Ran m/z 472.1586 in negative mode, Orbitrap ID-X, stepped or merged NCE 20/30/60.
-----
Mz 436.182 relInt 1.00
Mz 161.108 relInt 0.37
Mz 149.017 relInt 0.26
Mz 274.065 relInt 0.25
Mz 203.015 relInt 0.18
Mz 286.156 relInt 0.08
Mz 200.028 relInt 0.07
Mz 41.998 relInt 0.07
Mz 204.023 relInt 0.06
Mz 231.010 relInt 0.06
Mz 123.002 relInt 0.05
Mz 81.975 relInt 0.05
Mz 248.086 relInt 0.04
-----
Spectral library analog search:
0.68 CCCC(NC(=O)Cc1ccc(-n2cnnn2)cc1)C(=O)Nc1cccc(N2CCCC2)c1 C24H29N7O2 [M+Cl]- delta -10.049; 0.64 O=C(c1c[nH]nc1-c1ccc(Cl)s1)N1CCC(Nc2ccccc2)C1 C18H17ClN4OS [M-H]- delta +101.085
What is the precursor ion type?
[M+Cl]-
Candidate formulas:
C19H30ClF2N3O4 (-0.2 ppm), C12H32FN7O5S2 (+0.4 ppm), C14H29FN9O2PS (+1.2 ppm), C23H27N5O2S (+1.5 ppm); 77 CHNOPSFCl formulas within 5 ppm
Which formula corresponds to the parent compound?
C23H27N5O2S
Parent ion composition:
C23H27ClN5O2S-
Present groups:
amide, aniline nitrogen, benzene ring, pyridine, pyrrolidine
Any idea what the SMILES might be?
CCCC(NC(=O)c1cnc2snc(C)c2c1)C(=O)Nc1cccc(N2CCCC2)c1
